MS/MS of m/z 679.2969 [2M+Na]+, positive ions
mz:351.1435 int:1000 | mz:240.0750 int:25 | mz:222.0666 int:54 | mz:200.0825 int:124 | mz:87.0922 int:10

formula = C17H20N4O3
fragments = 351.1435 C17H20N4NaO3+, 222.0666 C13H8N3O+, 200.0825 C11H10N3O+
smiles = CC1(C(=O)O)CCN(C(=O)CCc2nncn2-c2ccccc2)C1
instrument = Bruker timsTOF Pro 2
collision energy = 60 eV
ccs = 250.6
